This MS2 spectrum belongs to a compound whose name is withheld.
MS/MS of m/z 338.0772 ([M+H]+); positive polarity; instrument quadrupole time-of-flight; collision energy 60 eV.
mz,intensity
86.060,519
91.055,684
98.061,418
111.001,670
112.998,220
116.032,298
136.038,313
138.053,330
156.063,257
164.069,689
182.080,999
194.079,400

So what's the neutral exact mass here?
337.0693
Give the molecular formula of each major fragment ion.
194.079 C8H11F3NO+, 182.080 C7H11F3NO+, 164.069 C7H9F3N+, 98.061 C5H8NO+, 86.060 C4H8NO+
Going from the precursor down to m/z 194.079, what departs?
C6H5ClO2
So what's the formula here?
C14H15ClF3NO3
Hydrogen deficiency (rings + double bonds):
6
Structure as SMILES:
CC(Oc1cccc(Cl)c1)C(=O)N1CCC(O)(C(F)(F)F)C1
Proposed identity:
2-(3-chlorophenoxy)-1-[3-hydroxy-3-(trifluoromethyl)pyrrolidin-1-yl]propan-1-one
